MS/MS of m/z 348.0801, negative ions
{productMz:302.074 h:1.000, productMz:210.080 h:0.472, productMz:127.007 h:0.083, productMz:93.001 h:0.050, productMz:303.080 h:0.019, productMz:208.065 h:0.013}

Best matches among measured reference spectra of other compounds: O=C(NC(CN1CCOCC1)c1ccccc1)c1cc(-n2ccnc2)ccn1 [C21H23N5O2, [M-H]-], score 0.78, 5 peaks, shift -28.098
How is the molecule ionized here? [M+HCOO]-
Elemental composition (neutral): C12H18ClN3O2S
Substructure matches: sulfonamide; pyridine; piperidine; aryl chloride
Exam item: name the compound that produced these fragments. 5-chloro-N-[1-(ethanesulfonyl)piperidin-4-yl]pyridin-2-amine
Putative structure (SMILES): CCS(=O)(=O)N1CCC(Nc2ccc(Cl)cn2)CC1
MS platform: Bruker timsTOF Pro 2
Which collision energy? 20/40/60 eV combined
CCS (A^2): 177.4
